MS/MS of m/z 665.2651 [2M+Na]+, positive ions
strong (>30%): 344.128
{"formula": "C17H20FNO4", "instrument": "Bruker timsTOF Pro 2", "collision_energy": "60 eV", "ccs": "241.9"}
